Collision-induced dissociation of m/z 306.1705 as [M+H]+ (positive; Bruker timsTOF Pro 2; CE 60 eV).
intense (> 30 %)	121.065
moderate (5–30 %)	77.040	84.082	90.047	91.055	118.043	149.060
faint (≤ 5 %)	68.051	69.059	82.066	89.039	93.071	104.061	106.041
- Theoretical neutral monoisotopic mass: 305.1627
- Best-matching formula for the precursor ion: C17H24NO4+
- Assign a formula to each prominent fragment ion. 149.060 C9H9O2+; 121.065 C8H9O+; 118.043 C8H6O+; 91.055 C7H7+; 90.047 C7H6+; 89.039 C7H5+; 84.082 C5H10N+; 77.040 C6H5+
- Any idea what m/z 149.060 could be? C9H9O2+
- The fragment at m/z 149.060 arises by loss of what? C8H15NO2
- Which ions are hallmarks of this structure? 91.055 = benzyl/tropylium, 77.040 = phenyl
- Formula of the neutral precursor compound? C17H23NO4
- What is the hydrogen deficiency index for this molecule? 7
- Does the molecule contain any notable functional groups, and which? ester; amide; methoxy; benzene ring; pyrrolidine
- Inferred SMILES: CCOCC1CCN(C(=O)Cc2ccc(C(=O)OC)cc2)C1
